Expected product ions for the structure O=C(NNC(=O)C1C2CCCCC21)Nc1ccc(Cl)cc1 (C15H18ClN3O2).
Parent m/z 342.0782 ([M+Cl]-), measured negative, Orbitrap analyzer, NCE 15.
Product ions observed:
strong (>30%): 306.099 [C15H17ClN3O2-] 153.102 [C8H13N2O-]
medium (5-30%): 179.081 [C9H11N2O2-]
